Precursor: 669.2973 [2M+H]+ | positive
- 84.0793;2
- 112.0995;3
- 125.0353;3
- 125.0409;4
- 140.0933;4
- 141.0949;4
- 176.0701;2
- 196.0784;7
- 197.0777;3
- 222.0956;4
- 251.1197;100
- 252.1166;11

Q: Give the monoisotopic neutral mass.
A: 334.1441
Q: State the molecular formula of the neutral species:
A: C16H19FN4O3
Q: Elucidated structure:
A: Cc1nc(CN2CCN(C(=O)COc3ccccc3F)CC2)no1
Q: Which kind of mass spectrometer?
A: Bruker timsTOF Pro 2
Q: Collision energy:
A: 60 eV
